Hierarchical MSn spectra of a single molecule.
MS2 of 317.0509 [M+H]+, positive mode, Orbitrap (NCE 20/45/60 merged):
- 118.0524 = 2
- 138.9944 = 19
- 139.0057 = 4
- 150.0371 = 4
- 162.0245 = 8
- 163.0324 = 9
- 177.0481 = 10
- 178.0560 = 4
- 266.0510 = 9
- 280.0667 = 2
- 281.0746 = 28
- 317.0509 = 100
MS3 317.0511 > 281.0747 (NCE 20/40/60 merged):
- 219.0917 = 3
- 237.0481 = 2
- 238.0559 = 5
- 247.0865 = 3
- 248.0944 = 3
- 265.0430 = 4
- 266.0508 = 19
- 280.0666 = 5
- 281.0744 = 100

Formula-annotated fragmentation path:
C16H14ClN2OS+ -(ClH)-> C16H13N2OS+
{"formula": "C16H13ClN2OS", "smiles": "c12c(C)cc(C)nc1sc(C(=O)c1cccc(Cl)c1)c2N"}
